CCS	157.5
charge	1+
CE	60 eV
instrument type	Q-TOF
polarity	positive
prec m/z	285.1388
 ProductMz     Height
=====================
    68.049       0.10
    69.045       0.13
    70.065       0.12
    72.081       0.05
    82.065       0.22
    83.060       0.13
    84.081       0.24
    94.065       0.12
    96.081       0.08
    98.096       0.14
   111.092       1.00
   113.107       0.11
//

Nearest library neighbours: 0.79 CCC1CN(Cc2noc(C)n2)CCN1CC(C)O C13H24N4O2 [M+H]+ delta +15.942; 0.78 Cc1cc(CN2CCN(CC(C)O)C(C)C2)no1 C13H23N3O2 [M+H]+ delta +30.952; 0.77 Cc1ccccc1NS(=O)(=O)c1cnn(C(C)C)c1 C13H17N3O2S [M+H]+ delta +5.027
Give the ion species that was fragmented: [M+H]+
So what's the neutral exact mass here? 284.1307
Formulas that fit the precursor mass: C7H15F3N8O (-2.0 ppm), C12H20N4O2S (+2.9 ppm), C11H22ClFN2O3 (+4.3 ppm), C9H18F2N4O4 (+6.7 ppm), C9H24N4O2S2 (-9.0 ppm); 26 CHNOPSFCl formulas within 10 ppm
What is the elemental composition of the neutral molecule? C12H20N4O2S
Annotate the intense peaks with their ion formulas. 111.092 C6H11N2+, 98.096 C6H12N+, 84.081 C5H10N+, 82.065 C5H8N+, 69.045 C3H5N2+
2D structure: CC1CC(N2CCCC2)CN1S(=O)(=O)c1ncc[nH]1
